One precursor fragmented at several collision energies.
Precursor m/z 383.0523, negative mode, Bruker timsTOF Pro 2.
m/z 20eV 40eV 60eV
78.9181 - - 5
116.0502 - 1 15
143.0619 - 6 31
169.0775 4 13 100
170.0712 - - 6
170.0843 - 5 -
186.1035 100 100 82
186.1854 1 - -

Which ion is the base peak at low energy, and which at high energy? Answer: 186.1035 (C11H12N3-) and 169.0775 (C11H9N2-), respectively.
{"adduct": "[M-H]-", "formula": "C18H17BrN4O", "smiles": "CC(NC(=O)Nc1ccc(Br)cc1)c1nc(-c2ccccc2)c[nH]1"}
